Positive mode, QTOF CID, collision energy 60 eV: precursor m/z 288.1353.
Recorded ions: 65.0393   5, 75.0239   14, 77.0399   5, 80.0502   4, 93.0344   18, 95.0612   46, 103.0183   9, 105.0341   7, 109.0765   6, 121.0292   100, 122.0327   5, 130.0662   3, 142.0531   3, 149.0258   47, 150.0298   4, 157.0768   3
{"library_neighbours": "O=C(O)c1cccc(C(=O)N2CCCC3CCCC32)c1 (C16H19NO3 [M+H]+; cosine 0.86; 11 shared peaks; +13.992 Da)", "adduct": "[M+H]+", "candidate_formulas": "C8H23ClN5O2P (+0.8 ppm), C15H17N3O3 (+3.6 ppm), C13H14FN7 (-5.0 ppm), C10H17F4N3O2 (+8.1 ppm), C15H20ClF2N (+9.7 ppm); 28 CHNOPSFCl formulas within 10 ppm", "formula": "C15H17N3O3", "fragments": "121.0292 C7H5O2+, 103.0183 C7H3O+, 95.0612 C5H7N2+, 93.0344 C6H5O+, 75.0239 C6H3+", "diagnostic_ions": "105.0341 = benzoyl; 77.0399 = phenyl", "smiles": "O=C(O)c1cccc(C(=O)NCCCc2cnn(C)c2)c1"}
